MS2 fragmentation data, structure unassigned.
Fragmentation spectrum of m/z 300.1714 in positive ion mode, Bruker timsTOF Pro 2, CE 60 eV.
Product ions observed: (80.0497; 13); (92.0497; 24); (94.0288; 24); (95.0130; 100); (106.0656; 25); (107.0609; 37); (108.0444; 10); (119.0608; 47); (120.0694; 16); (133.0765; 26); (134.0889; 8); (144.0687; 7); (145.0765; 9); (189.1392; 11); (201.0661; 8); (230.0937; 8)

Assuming [M+H]+, what neutral mass results? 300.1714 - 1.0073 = 299.1641 Da.
Considering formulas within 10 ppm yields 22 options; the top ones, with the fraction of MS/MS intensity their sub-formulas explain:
C17H21N3O2 +2.5 ppm, 98%
C12H22ClN7 +5.4 ppm, 94%
C14H25N3O2S -8.8 ppm, 92%
Preferred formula C17H21N3O2 -- +2.5 ppm, RDBE 9, strongest fragment support.
Breaking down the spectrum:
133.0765 C8H9N2+, loss of C9H13NO2
120.0694 C7H8N2+, loss of C10H14NO2
119.0608 C7H7N2+, loss of C10H15NO2
107.0609 C6H7N2+, loss of C11H15NO2
95.0130 C5H3O2+, loss of C12H19N3
94.0288 C5H4NO+, loss of C12H18N2O
92.0497 C6H6N+, loss of C11H16N2O2
The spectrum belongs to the C17H21N3O2 compound CC1CCN(c2ccc(CNC(=O)c3ccoc3)cn2)CC1.
